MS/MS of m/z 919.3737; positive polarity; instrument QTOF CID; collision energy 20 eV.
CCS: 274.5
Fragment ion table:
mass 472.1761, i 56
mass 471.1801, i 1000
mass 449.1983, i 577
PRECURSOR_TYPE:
[2M+Na]+
Assigned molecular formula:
C25H25FN4O3
